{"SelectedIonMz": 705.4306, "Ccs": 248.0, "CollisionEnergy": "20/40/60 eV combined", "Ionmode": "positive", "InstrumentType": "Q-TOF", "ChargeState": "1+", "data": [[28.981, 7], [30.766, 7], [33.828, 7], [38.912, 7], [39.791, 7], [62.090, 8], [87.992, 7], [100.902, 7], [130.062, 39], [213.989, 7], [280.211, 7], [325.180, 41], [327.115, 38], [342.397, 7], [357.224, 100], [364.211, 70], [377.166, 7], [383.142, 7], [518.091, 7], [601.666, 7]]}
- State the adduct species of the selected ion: [2M+Na]+
- Mass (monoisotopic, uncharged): 341.2216
- Best-fit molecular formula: C19H27N5O
- Top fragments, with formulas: 364.211 C19H27N5NaO+, 87.992 C4HNaO+
- Functional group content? amide, tertiary amine, aniline nitrogen, benzene ring, piperazine, pyrazole
- Identify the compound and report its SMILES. CCn1cc(CNc2cccc(CN3CCN(C(C)=O)CC3)c2)cn1
